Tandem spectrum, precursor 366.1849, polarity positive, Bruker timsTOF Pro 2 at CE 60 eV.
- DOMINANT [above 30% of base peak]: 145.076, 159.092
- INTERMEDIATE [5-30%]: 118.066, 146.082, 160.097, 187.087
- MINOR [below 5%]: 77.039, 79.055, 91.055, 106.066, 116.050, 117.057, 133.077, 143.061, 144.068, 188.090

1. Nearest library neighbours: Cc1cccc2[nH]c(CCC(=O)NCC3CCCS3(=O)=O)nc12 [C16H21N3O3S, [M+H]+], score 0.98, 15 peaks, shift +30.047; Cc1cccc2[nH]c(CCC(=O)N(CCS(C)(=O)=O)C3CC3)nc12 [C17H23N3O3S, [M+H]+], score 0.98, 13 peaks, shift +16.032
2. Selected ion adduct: [M+H]+
3. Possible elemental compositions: C18H27N3O3S (+0.9 ppm), C18H25ClFN5 (-1.7 ppm), C19H20FN7 (+3.3 ppm); 52 CHNOPSFCl formulas within 10 ppm
4. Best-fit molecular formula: C18H27N3O3S
5. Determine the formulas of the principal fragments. 187.087 C11H11N2O+; 159.092 C10H11N2+; 145.076 C9H9N2+; 106.066 C7H8N+
6. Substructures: amide; sulfone; benzene ring; imidazole
7. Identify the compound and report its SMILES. Cc1cccc2[nH]c(CCC(=O)NC(CC(C)C)CS(C)(=O)=O)nc12
